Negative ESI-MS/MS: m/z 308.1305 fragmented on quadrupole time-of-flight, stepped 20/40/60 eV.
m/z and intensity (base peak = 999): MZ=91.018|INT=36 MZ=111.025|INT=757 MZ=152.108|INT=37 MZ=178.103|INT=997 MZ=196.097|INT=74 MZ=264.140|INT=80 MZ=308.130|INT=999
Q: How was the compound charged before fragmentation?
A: [M-H]-
Q: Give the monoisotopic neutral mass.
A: 309.1376
Q: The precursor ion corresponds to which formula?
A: C16H19FNO4-
Q: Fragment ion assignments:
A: 264.140 C15H19FNO2-; 178.103 C11H13FN-; 111.025 C6H4FO-
Q: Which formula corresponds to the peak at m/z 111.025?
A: C6H4FO-
Q: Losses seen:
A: CO2 (carbon dioxide) to 264.140
Q: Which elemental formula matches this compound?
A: C16H20FNO4
Q: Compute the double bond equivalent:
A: 7
Q: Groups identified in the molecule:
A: carboxylic acid, amide, benzene ring, piperidine, aryl fluoride
Q: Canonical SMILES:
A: CC(C)(Oc1ccc(F)cc1)C(=O)N1CCCC(C(=O)O)C1
